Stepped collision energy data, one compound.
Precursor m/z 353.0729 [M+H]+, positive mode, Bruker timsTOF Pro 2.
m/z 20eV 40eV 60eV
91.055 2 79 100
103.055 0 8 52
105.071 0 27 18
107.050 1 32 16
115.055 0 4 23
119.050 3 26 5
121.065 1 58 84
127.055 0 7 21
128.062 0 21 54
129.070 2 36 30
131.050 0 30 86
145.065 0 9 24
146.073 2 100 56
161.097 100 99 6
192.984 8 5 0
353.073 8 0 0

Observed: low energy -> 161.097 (C11H13O+) base peak; high energy -> 91.055 (C7H7+) base peak.
{"fragments": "161.097 C11H13O+, 145.065 C10H9O+, 131.050 C9H7O+, 129.070 C10H9+, 128.062 C10H8+, 127.055 C10H7+, 121.065 C8H9O+, 119.050 C8H7O+", "formula": "C16H17ClN2O3S", "name": "4-chloro-3-hydroxy-N-methyl-N-[(1r,3r)-3-(3-methoxyphenyl)cyclobutyl]-1,2-thiazole-5-carboxamide", "smiles": "COc1cccc(C2CC(N(C)C(=O)c3snc(O)c3Cl)C2)c1"}
